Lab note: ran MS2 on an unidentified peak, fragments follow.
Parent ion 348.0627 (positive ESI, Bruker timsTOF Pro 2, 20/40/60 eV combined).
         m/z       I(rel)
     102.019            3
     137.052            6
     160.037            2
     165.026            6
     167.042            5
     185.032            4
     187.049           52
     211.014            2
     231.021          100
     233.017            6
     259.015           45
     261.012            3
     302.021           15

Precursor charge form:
[M+H]+
Predicted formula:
C13H12F3N3O3S
Any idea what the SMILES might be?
Cc1cc(C(F)(F)F)c(C#N)c(SCC(=O)NC(=O)OCC)n1
